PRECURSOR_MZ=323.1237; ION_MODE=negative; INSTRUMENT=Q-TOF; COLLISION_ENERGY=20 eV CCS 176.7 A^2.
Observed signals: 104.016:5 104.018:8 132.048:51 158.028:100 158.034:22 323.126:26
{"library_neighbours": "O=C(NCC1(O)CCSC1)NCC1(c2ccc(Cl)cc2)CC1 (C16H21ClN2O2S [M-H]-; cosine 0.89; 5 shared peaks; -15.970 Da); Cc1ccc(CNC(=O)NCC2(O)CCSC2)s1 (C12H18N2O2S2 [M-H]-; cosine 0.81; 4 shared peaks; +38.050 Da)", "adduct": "[M-H]-", "candidate_formulas": "C16H21FN2O2S (+0.6 ppm), C24H17F (-1.4 ppm), C15H20N2O6 (-3.6 ppm), C16H16N6O2 (-7.7 ppm), C14H20F4N2S (+8.2 ppm); 51 CHNOPSFCl formulas within 10 ppm", "formula": "C16H21FN2O2S", "precursor_ion": "C16H20FN2O2S-", "smiles": "O=C(NCC1(O)CCSC1)NCC1(c2ccccc2F)CC1"}
